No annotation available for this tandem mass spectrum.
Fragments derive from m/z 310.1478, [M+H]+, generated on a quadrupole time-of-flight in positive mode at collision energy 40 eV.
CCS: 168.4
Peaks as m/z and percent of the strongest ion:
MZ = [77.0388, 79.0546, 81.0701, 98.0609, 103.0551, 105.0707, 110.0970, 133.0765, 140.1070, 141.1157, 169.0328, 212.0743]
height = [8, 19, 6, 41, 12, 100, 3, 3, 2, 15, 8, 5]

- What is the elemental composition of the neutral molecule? C16H23NO3S
- Predicted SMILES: CCc1cccc(S(=O)(=O)N2CCOC3CCCCC32)c1
- Can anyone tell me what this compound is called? 4-(3-ethylbenzenesulfonyl)-octahydro-2H-1,4-benzoxazine
